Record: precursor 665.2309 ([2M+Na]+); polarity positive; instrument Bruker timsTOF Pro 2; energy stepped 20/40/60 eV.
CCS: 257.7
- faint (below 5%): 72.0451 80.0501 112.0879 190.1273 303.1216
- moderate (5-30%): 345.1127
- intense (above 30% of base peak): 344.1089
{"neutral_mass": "321.1201", "formula": "C15H14F3N5", "fragments": "344.1089 C15H14F3N5Na+", "groups": "benzene ring, imidazole, pyrimidine, trifluoromethyl", "smiles": "c12nc(C(F)(F)F)nc(N(C)Cc3ccc(C)cc3)c1nc[nH]2"}
